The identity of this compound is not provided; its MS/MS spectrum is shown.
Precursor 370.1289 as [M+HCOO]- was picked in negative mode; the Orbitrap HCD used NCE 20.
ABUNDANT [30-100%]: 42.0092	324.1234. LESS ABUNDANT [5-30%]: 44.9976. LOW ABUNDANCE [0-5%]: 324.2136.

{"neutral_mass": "325.1306", "precursor_ion": "C15H21ClN5O4-", "fragments": "324.1234 C14H19ClN5O2-", "neutral_losses": "CH2O2 (formic acid from the adduct) to 324.1234", "formula": "C14H20ClN5O2", "rdbe": "7", "groups": "methoxy; benzene ring; aryl chloride", "smiles": "CCCCn1nnnc1NCc1cc(Cl)c(OC)c(OC)c1", "name": "1-butyl-N-(3-chloro-4,5-dimethoxybenzyl)-1H-tetrazol-5-amine"}
